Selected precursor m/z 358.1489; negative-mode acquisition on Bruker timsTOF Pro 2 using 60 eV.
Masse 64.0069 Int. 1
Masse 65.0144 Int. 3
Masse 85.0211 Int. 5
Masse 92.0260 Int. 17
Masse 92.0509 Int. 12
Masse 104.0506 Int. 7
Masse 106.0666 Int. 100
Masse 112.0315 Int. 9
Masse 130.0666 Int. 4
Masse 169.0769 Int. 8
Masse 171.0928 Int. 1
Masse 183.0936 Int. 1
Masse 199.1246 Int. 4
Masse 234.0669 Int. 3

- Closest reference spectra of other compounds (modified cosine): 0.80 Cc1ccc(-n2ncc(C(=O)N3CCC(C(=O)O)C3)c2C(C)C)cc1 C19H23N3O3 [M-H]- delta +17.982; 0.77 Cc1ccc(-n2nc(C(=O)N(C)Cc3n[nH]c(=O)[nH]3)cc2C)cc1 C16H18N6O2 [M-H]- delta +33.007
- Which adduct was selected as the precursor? [M-H]-
- Best-fit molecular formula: C18H19F2N5O
- Which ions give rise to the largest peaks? 199.1246 C13H15N2-; 169.0769 C11H9N2-; 112.0315 C4H3FN3-; 92.0509 C6H6N-; 92.0260 C4H2N3-; 65.0144 C3HN2-
- Groups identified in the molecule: amide; benzene ring; pyrazole
- Title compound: N-[1-(difluoromethyl)-1H-pyrazol-4-yl]-1-(4-methylphenyl)-5-propyl-1H-pyrazole-4-carboxamide
- Suggested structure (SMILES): CCCc1c(C(=O)Nc2cnn(C(F)F)c2)cnn1-c1ccc(C)cc1
